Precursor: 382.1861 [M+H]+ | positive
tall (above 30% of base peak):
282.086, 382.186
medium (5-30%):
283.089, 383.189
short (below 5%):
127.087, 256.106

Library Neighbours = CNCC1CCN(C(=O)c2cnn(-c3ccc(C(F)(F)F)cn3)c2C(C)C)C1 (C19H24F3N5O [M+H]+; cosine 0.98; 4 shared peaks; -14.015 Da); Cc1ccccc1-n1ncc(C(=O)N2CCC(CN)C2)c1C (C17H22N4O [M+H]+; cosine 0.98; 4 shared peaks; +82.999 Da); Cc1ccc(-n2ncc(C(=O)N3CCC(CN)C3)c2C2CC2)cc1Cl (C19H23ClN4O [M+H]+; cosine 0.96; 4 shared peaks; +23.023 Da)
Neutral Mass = 381.1776
Candidate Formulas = C12H27N7O5S (-1.6 ppm), C18H22F3N5O (+3.1 ppm), C14H29FN5O2PS (+6.5 ppm), C14H25F2N5O5 (-9.3 ppm); 61 CHNOPSFCl formulas within 10 ppm
Formula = C18H22F3N5O
Fragments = 282.086 C13H11F3N3O+
Rdbe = 9
Smiles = CC(C)c1c(C(=O)N2CCC(CN)C2)cnn1-c1ccc(C(F)(F)F)cn1
Name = 1-{1-[5-(propan-2-yl)-1-[5-(trifluoromethyl)pyridin-2-yl]-1H-pyrazole-4-carbonyl]pyrrolidin-3-yl}methanamine
Instrument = Bruker timsTOF Pro 2
Collision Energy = 20 eV
Ccs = 194.1
